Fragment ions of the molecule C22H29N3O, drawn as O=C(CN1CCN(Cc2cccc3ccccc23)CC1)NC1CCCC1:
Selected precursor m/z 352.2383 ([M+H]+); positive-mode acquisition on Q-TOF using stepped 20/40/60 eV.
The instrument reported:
tall, above 30% of base peak:
352.239 [C22H30N3O+], 141.070 [C11H9+]
medium, 5-30%:
210.161 [C11H20N3O+], 115.055
short, below 5%:
239.154 [C16H19N2+], 97.076 [C5H9N2+]
Collision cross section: 187.3
